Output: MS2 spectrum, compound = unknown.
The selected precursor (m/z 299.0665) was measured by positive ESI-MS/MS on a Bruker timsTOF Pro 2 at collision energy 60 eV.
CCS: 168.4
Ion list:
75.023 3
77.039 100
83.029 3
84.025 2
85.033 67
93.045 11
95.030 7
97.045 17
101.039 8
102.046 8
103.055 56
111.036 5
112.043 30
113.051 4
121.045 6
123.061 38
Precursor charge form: [M+H]+
Chemical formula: C13H12F2N2O2S
Can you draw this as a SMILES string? Cc1cc(S(=O)(=O)Nc2ccncc2F)cc(C)c1F
